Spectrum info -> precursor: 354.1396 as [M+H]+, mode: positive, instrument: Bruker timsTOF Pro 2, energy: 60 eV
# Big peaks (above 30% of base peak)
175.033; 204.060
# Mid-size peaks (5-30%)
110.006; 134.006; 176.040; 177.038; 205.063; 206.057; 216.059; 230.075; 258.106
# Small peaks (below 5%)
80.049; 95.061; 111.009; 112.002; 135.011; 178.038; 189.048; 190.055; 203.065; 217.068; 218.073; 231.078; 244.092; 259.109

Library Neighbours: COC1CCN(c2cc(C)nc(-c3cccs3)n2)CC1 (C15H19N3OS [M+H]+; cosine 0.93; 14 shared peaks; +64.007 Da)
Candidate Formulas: C19H25Cl2NO (+2.8 ppm), C18H19N5OS (+3.7 ppm), C12H19ClF3N7 (-5.5 ppm), C17H18F3N3O2 (-7.9 ppm); 68 CHNOPSFCl formulas within 10 ppm
Formula: C18H19N5OS
Precursor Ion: C18H20N5OS+
Fragments: 258.106 C14H16N3S+, 230.075 C12H12N3S+, 216.059 C11H10N3S+, 204.060 C10H10N3S+, 175.033 C9H7N2S+
Rdbe: 12
Smiles: Cc1cc(N2CCC(Oc3cnccn3)CC2)nc(-c2cccs2)n1
